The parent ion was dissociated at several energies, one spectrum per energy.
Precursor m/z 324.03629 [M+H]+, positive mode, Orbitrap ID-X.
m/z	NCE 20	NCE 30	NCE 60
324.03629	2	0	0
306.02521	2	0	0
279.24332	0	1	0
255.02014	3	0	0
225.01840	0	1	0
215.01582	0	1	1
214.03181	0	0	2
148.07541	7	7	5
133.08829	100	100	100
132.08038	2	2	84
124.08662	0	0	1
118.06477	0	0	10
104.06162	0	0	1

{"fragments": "133.08829 C9H11N+; 132.08038 C9H10N+", "formula": "C14H13NO4S2", "smiles": "O=C(O)c1sccc1S(=O)(=O)N1CCCc2ccccc21"}
